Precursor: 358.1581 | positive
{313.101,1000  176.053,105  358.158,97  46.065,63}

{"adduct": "[M+H]+", "formula": "C19H23N3O2S", "precursor_ion": "C19H24N3O2S+", "fragments": "313.101 C17H17N2O2S+, 176.053 C10H10NS+, 46.065 C2H8N+", "neutral_losses": "C2H7N (dimethylamine or ethylamine) to 313.101", "smiles": "Cc1noc(C)c1CC(=O)NCC(c1csc2ccccc12)N(C)C", "instrument": "Orbitrap ID-X", "collision_energy": "15% (normalized)"}
